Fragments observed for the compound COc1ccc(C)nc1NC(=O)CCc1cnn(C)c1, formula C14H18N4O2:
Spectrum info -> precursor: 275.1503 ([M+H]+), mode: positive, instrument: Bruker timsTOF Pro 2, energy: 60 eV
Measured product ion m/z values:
masses: [124.064, 95.061, 96.069, 123.056, 139.087, 92.051]
heights: [1000, 605, 200, 192, 73, 72]
assignment: ["C6H8N2O+", "C5H7N2+", "C5H8N2+", "C6H7N2O+", "C7H11N2O+", "C6H6N+"]
Collision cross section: 159.8
